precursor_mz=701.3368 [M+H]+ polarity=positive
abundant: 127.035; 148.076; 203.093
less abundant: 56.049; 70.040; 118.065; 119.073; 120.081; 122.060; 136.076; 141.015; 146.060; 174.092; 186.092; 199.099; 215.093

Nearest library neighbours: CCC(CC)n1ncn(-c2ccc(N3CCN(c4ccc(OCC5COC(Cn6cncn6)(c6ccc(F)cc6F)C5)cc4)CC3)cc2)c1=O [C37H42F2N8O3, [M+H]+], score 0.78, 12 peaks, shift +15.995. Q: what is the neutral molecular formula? C37H42F2N8O4. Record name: Posaconazole. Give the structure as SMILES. CCC(C(C)O)n1ncn(-c2ccc(N3CCN(c4ccc(OCC5COC(Cn6cncn6)(c6ccc(F)cc6F)C5)cc4)CC3)cc2)c1=O. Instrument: Orbitrap ID-X. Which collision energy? 60% (normalized).
